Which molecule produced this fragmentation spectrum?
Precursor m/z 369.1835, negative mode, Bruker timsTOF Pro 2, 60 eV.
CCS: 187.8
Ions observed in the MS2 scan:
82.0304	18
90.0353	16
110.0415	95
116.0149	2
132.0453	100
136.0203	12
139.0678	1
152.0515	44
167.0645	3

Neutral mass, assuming [M+HCOO]-: 369.1835 - 44.9982 = 324.1853 Da.
Of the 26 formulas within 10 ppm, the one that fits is C17H25FN2O3 (+1.2 ppm, RDBE 6).
My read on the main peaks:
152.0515 C8H7FNO-, loss of C10H19NO4
136.0203 C7H3FNO-, loss of C11H23NO4
132.0453 C8H6NO-, loss of C10H20FNO4
110.0415 C6H5FN-, loss of C12H21NO5
90.0353 C6H4N-, loss of C12H22FNO5
Which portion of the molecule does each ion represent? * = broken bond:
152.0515 *c1cc(NC(C)=O)ccc1F
132.0453 *c1ccc(NC(C)=O)cc1*
110.0415 *Nc1ccc(F)c(*)c1
All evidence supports C17H25FN2O3 with the connectivity CC(=O)Nc1ccc(F)c(C(=O)NCC(C)(O)CCC(C)C)c1.
Similar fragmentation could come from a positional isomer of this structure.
